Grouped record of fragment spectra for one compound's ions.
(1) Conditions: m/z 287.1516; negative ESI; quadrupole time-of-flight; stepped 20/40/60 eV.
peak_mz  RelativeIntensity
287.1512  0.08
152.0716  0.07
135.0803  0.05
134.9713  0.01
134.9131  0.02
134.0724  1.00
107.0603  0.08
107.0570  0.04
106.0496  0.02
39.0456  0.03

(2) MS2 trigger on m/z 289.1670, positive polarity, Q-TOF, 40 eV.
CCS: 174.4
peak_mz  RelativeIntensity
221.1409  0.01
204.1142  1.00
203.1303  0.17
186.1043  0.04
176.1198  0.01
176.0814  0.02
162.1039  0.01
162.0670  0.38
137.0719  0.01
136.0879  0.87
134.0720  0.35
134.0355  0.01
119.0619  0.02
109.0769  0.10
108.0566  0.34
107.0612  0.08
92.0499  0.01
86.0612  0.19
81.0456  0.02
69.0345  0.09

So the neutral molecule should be 288.1589 from 287.1516 as [M-H]-, 288.1597 from 289.1670 as [M+H]+.
FORMULA: C15H20N4O2
FRAGMENTS: from the [M-H]- precursor, 152.0716 C8H10NO2-; 134.0724 C7H8N3-; 107.0603 C6H7N2-
SMILES: O=C(CCCNC(=O)C1CC1)Nc1cnc(C2CC2)nc1
